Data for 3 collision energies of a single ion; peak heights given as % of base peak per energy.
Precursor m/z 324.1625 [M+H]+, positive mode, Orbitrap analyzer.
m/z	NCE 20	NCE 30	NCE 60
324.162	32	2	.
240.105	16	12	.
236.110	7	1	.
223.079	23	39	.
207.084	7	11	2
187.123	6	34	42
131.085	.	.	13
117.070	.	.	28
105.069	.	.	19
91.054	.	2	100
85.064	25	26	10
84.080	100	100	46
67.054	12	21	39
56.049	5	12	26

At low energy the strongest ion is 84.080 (C5H10N+), but at high energy 91.054 (C7H7+) outgrows it.
Best-fit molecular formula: C17H25NO3S. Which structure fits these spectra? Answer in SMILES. O=S(=O)(NCC1CCCO1)c1ccc(C2CCCCC2)cc1. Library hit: 4-cyclohexyl-N-(tetrahydro-2-furanylmethyl)benzenesulfonamide.
